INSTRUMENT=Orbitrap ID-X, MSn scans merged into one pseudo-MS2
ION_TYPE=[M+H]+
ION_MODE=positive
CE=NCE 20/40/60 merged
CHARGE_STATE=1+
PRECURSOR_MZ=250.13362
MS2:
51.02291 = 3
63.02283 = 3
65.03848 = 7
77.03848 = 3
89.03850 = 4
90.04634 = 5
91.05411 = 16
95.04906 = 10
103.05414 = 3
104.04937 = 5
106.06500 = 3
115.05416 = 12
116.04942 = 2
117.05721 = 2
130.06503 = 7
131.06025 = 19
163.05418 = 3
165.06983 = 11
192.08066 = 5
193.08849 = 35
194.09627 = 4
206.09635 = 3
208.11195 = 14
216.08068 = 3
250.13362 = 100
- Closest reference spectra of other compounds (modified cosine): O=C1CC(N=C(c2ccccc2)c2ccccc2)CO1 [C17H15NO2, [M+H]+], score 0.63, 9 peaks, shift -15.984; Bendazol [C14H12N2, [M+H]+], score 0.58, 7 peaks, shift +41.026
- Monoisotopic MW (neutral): 249.1266
- MolecularFormula: C16H15N3
- State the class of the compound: Organoheterocyclic compounds > Benzazepines > Dibenzazepines
- Substructures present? aniline nitrogen, guanidine, benzene ring
- Please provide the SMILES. NC1=NCC2c3ccccc3Cc3ccccc3N12
- Assigned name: epinastine
